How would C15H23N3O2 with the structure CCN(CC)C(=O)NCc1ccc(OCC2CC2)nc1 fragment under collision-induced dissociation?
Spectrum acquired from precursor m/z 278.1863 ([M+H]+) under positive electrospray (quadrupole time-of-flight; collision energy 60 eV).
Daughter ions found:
mz,intensity,formula
78.034,24,C5H4N+
79.018,4,C5H3O+
80.013,3,C4H2NO+
80.049,3,C5H6N+
90.035,9,C6H4N+
91.042,7,C6H5N+
105.045,37,C6H5N2+
106.029,21,C6H4NO+
108.045,3,C6H6NO+
109.053,18,C6H7NO+
133.040,100,C7H5N2O+
151.051,58,C7H7N2O2+
Collision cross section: 172.8
